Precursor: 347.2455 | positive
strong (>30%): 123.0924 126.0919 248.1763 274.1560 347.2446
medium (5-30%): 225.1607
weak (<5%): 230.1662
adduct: [M+H]+
neutral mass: 346.2369
candidate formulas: C19H30N4O2 (+3.9 ppm), C19H38OS2 (+5.2 ppm), C14H28F2N8 (-6.6 ppm), C18H34O6 (+7.8 ppm); 16 CHNOPSFCl formulas within 10 ppm
formula: C19H30N4O2
rdbe: 7
smiles: Cc1ccc(N(C)C(=O)CC2CCCN(C(=O)NCC(C)C)C2)nc1
instrument: Bruker timsTOF Pro 2
collision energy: 20 eV
ccs: 188.2
